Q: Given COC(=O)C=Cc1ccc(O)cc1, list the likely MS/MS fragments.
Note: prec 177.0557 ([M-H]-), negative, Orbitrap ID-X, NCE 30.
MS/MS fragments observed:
strong (>30%): 145.0291 [C9H5O2-] 177.0554 [C10H9O3-] 118.0421 [C8H6O-] 117.0342 [C8H5O-]
medium (5-30%): 121.0292 162.0322 [C9H6O3-] 133.0292 [C8H5O2-] 123.0446
